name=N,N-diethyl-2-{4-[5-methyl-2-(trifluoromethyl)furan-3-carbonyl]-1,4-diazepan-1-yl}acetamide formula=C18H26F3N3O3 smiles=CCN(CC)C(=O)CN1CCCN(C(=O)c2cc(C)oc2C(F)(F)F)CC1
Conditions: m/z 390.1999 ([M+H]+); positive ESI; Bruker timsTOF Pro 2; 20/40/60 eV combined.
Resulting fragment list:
- over 30%: 246.0742, 177.0165, 390.2004, 289.1163
- 5 to 30%: 149.0213, 234.0741
- up to 5%: 186.0362, 121.0263, 101.0199
Ion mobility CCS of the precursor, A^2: 190.2
